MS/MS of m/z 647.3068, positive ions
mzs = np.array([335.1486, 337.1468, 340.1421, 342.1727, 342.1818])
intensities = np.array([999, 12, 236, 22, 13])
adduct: [2M+Na]+
formula: C17H20N4O2
fragments: 335.1486 C17H20N4NaO2+
instrument: Bruker timsTOF Pro 2
collision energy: 40 eV
ccs: 244.4
